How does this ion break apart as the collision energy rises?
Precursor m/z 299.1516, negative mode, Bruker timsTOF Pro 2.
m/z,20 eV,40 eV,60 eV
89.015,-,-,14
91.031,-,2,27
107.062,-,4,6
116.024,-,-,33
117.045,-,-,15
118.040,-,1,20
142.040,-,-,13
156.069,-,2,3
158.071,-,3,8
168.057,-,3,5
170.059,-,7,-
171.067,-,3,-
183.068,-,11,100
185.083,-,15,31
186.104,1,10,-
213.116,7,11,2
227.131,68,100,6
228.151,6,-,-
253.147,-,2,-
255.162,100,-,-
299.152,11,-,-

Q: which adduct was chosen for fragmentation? [M-H]-. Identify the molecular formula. C16H20N4O2. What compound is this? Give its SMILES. CC(C)c1nc(C=Cc2cnn(C(C)C)c2)ncc1C(=O)O.
